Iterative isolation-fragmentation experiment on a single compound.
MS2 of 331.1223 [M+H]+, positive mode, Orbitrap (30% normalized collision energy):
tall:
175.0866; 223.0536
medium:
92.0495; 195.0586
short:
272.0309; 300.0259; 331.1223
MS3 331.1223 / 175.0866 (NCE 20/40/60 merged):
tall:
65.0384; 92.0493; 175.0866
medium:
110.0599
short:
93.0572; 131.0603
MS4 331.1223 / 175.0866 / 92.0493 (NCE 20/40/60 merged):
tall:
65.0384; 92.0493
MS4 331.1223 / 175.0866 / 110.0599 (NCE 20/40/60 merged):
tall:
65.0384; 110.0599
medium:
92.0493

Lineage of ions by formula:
C16H19N4O2S+, minus C6H8N2OS gives C10H11N2O+, minus C4H5NO gives C6H6N+
Empirical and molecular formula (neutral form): C16H18N4O2S
Write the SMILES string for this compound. c1cc(CNC(=O)CC2CSc3nc(CC)cc(=O)n32)ccn1
